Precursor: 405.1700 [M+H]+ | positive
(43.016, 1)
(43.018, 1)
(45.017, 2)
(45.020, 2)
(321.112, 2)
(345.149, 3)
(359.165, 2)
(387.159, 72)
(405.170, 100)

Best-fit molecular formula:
C25H24O5
Which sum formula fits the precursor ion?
C25H25O5+
Fragment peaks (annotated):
387.159 C25H23O4+
Compound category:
Neoflavonoids / Prenylated neoflavonoids
So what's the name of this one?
MAB5
Elucidated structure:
CCC(C)C(=O)c1c2c(c3oc(=O)cc(-c4ccccc4)c3c1O)C=CC(C)(C)O2
Most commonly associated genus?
Mammea
Instrument:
Orbitrap ID-X
CE:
20% (normalized)
